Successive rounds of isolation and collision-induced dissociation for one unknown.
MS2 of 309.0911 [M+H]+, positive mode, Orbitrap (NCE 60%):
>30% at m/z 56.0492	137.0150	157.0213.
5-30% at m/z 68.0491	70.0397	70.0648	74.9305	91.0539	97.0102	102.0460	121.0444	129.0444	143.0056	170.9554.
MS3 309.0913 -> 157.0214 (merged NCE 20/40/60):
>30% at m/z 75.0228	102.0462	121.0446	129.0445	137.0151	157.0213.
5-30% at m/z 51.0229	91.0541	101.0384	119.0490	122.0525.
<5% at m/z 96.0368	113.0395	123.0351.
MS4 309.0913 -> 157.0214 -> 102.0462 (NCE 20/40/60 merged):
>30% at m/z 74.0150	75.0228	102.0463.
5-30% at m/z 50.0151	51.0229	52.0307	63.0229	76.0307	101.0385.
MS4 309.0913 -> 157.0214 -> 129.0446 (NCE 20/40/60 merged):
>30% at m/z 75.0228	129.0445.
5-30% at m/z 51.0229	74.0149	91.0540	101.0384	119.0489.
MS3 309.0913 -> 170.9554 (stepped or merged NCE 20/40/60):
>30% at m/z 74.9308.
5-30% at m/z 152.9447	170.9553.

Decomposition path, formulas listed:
C14H15ClFN4O+ -(C6H8N4O)-> C8H7ClF+ -(ClFH)-> C8H6+
- Best-fit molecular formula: C14H14ClFN4O
- 2D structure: c1ccc(F)c(CCC(=O)N2CC(n3ccnn3)C2)c1Cl
